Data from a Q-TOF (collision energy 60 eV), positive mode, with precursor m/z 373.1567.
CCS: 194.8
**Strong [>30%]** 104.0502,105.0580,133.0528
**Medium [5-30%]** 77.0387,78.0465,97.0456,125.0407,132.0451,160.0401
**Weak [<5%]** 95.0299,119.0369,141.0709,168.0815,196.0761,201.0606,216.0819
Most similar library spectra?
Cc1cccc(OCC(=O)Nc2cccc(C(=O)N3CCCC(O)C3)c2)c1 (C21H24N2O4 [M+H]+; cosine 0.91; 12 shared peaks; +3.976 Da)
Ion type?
[M+H]+
Formula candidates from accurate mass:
C12H23ClF2N6O3 (+1.6 ppm), C20H21FN2O4 (+2.4 ppm), C14H22FN6O3P (+5.2 ppm), C16H30Cl2O5 (+6.4 ppm), C13H26FN2O7P (+8.8 ppm); 96 CHNOPSFCl formulas within 10 ppm
Formula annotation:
C20H21FN2O4
Fragmentation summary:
196.0761 C13H10NO+, 125.0407 C7H6FO+, 97.0456 C6H6F+, 78.0465 C6H6+, 77.0387 C6H5+
Diagnostic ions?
77.0387 = phenyl
IHD?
11
Detected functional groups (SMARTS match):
amide, alcohol, benzene ring, piperidine, aryl fluoride
Predicted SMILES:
O=C(COc1ccccc1F)Nc1cccc(C(=O)N2CCC(O)CC2)c1
